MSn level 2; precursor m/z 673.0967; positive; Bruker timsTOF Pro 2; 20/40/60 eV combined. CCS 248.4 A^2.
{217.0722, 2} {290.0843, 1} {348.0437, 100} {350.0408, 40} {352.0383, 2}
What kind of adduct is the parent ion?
[2M+Na]+
Write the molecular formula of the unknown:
C15H16ClNO3S
Predicted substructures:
amide; alcohol; benzene ring; thiophene; aryl chloride
Can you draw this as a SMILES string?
N(C)(CCO)C(=O)c1ccc(OCc2ccc(Cl)s2)cc1
